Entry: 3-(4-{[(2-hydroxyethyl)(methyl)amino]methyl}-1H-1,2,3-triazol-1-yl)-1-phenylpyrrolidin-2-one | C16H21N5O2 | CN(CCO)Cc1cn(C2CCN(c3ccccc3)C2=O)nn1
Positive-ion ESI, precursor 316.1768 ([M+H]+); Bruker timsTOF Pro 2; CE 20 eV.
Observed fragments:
**big peaks (over 30%)** 86.061 [C4H8NO+],112.076,160.076 [C10H10NO+],213.103,316.178 [C16H22N5O2+]
**mid-size peaks (5 to 30%)** 100.076,102.092,288.171
